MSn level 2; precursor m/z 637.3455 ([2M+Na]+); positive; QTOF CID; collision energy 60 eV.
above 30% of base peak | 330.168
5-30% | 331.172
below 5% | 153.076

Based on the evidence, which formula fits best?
C17H25NO4
Fragmentation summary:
330.168 C17H25NNaO4+
Unsaturation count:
6
